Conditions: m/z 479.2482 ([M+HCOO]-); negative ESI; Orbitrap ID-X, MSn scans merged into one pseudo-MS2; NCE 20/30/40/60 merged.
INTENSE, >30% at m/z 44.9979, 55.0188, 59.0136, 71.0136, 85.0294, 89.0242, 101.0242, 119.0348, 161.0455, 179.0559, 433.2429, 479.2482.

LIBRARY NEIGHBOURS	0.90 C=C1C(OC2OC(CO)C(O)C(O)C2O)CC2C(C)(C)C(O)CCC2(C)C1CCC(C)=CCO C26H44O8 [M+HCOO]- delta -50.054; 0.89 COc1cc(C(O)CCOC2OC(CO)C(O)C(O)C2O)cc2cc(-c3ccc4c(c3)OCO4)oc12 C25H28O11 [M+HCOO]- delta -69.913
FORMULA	C21H38O9
RDBE	3
SMILES	CC(C)CCC1(O)C(=O)C(C)(C)C(OC2OC(CO)C(O)C(O)C2O)C(C)(C)C1O
